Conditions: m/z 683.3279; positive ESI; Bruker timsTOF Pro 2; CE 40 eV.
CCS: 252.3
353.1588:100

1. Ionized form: [2M+Na]+
2. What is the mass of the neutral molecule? 330.1692
3. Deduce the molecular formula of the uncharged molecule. C17H22N4O3
4. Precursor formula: C34H44N8NaO6+
